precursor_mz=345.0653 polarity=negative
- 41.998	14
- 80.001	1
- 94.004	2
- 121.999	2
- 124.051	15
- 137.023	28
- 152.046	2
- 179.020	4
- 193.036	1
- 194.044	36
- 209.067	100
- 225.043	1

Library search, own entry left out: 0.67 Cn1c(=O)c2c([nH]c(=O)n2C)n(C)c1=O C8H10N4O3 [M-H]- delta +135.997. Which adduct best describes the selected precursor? [M-H]-. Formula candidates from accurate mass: C16H7FN8O (-0.3 ppm), C12H20F2O5S2 (+1.6 ppm), C15H14N4O4S (-2.9 ppm), C11H10N10O2S (+4.9 ppm); 52 CHNOPSFCl formulas within 5 ppm. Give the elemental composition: C15H14N4O4S. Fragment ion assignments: 41.998 CNO-. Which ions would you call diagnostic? 41.998 = cyanate. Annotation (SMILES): Cn1c(=O)c2nc(Sc3ccccc3C(=O)O)n(C)c2n(C)c1=O. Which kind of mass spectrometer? Orbitrap ID-X, MSn scans merged into one pseudo-MS2. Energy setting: stepped or merged NCE 20/30/40/60.
